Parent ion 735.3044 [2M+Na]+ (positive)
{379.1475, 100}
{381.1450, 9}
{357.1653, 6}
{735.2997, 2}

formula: C17H25FN2O3S
precursor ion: C34H50F2N4NaO6S2+
instrument: Bruker timsTOF Pro 2
collision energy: 20 eV
ccs: 252.7
